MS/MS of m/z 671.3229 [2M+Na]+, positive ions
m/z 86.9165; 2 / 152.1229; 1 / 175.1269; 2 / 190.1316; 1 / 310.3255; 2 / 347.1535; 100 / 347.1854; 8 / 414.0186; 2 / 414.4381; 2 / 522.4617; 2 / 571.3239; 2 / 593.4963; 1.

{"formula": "C14H23F3N2O3", "smiles": "CN(CC1(O)CCCC1)C(=O)C1COCCN1CC(F)(F)F", "instrument": "Bruker timsTOF Pro 2", "collision_energy": "60 eV", "ccs": "237.3"}
